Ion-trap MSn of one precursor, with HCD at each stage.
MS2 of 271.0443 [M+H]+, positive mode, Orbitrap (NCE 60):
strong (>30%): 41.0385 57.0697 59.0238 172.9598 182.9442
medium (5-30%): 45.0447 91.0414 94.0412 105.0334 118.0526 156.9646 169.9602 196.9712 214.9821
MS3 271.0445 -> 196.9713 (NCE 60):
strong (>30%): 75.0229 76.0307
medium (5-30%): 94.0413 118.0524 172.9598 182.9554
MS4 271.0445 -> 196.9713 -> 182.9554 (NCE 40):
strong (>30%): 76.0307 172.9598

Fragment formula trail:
C11H16BrN2O+ -(C4H10O)-> C7H6BrN2+ -(CH2)-> C6H4BrN2+
Which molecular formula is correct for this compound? C11H15BrN2O
Annotation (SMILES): CCCCNNC(=O)c1ccc(Br)cc1
